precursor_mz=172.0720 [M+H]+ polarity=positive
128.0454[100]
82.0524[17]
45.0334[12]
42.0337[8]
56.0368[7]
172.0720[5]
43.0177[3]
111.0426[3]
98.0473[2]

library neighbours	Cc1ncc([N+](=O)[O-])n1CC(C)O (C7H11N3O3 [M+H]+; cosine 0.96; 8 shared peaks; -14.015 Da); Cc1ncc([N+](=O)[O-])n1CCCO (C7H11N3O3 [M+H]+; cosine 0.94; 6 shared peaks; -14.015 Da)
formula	C6H9N3O3
rdbe	4
class	Imidazoles
name	metronidazole
smiles	C(CO)n1c([N+](=O)[O-])cnc1C
instrument	Orbitrap ID-X
collision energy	NCE 30%
